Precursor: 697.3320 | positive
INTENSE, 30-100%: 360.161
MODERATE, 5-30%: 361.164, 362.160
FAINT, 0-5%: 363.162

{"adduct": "[2M+Na]+", "formula": "C18H27NO3S", "precursor_ion": "C36H54N2NaO6S2+", "fragments": "360.161 C18H27NNaO3S+", "instrument": "Bruker timsTOF Pro 2", "collision_energy": "40 eV", "ccs": "261.6"}
